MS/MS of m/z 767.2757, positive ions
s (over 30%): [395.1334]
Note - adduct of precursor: [2M+Na]+
What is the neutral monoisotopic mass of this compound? 372.1434
Elemental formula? C18H20N4O5
Instrument: Bruker timsTOF Pro 2
Energy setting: 40 eV
CCS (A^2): 288.6
